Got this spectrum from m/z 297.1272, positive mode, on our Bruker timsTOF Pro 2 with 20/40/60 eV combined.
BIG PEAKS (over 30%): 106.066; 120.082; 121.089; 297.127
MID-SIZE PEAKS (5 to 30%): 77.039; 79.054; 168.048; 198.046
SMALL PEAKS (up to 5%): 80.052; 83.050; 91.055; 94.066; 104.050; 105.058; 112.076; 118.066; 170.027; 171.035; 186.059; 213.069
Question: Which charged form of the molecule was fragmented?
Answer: [M+H]+
Question: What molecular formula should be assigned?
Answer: C14H20N2O3S
Question: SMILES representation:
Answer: CN(C)c1cccc(S(=O)(=O)N2CC(O)(C3CC3)C2)c1
